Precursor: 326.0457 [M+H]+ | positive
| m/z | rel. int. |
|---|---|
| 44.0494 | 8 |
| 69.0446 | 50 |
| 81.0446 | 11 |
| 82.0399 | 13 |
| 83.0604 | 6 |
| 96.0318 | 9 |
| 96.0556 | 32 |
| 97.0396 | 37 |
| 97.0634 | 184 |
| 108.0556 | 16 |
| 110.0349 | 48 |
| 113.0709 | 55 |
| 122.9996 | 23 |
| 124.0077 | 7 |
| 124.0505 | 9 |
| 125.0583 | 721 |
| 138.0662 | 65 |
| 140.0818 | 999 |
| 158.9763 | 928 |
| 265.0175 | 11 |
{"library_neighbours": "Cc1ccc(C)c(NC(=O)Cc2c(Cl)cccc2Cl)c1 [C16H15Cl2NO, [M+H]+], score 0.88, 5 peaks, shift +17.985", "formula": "C14H13Cl2N3O2", "fragments": "158.9763 C7H5Cl2+; 140.0818 C6H10N3O+; 138.0662 C6H8N3O+; 125.0583 C5H7N3O+; 97.0634 C4H7N3+; 97.0396 C4H5N2O+; 96.0556 C4H6N3+; 69.0446 C3H5N2+", "smiles": "COc1cnc(N(C)C(=O)Cc2c(Cl)cccc2Cl)nc1", "instrument": "Orbitrap ID-X", "collision_energy": "NCE 60"}
